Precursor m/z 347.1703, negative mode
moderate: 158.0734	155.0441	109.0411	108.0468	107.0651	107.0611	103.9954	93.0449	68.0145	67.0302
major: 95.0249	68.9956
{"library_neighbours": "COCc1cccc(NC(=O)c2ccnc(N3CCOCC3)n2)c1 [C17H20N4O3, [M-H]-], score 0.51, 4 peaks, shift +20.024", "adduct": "[M-H]-", "neutral_mass": "348.1773", "formula": "C15H23F3N4O2", "smiles": "CC(C)n1cc(C2CN(CC(=O)NCC(F)(F)F)CC2CO)cn1", "instrument": "Bruker timsTOF Pro 2", "collision_energy": "60 eV", "ccs": "181.9"}
